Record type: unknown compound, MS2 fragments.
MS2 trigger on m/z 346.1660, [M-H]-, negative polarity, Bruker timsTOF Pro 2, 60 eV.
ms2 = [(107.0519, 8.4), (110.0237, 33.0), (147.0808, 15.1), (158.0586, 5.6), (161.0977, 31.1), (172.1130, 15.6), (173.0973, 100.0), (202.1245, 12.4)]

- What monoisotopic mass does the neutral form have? 347.1733
- Which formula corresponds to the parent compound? C19H25NO5
- Ring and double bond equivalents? 8
- Propose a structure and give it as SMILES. COc1ccc(C)cc1C1(CNC(=O)C2CC2C(=O)O)CCOCC1
